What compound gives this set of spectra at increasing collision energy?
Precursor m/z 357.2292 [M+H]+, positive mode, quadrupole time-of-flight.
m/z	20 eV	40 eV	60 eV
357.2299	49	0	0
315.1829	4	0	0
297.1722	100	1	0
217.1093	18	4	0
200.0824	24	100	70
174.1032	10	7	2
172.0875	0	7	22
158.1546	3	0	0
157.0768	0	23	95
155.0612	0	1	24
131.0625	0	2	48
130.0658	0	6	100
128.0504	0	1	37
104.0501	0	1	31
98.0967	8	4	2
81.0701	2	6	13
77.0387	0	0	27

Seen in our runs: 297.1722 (C17H21N4O+) tops the low-energy scan, 130.0658 (C9H8N+) tops the high-energy scan.
Give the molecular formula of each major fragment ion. 297.1722 C17H21N4O+, 217.1093 C11H13N4O+, 200.0824 C11H10N3O+, 172.0875 C10H10N3+, 157.0768 C10H9N2+, 155.0612 C10H7N2+, 130.0658 C9H8N+, 128.0504 C9H6N+
What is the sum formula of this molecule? C20H28N4O2
Structure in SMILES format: c1c(NC(=O)NC2CCC(OC(C)C)CC2)c(C)nn1-c1ccccc1
Record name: 3-(3-methyl-1-phenyl-1H-pyrazol-4-yl)-1-[4-(propan-2-yloxy)cyclohexyl]urea
